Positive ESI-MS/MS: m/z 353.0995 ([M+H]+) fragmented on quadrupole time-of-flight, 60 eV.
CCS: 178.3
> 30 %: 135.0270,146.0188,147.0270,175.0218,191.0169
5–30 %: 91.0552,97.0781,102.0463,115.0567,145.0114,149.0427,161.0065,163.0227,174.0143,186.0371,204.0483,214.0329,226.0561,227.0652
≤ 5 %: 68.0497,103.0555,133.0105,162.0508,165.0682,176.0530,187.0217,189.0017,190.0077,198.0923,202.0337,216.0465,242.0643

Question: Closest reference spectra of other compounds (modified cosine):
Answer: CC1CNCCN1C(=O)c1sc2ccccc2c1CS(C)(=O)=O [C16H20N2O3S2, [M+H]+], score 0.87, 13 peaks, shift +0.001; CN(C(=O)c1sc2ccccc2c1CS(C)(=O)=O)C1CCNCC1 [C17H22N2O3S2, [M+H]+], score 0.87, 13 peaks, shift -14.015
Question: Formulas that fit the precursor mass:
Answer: C24H16OS (+0.1 ppm), C16H20N2O3S2 (+2.0 ppm), C10H22F2N2O5S2 (-4.5 ppm), C16H23ClF2S2 (+6.9 ppm); 120 CHNOPSFCl formulas within 10 ppm
Question: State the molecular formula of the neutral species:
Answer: C16H20N2O3S2
Question: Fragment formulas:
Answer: 175.0218 C10H7OS+; 161.0065 C9H5OS+; 147.0270 C9H7S+; 146.0188 C9H6S+; 135.0270 C8H7S+
Question: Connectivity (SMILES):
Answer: CN(C(=O)c1sc2ccccc2c1CS(C)(=O)=O)C1CCNC1
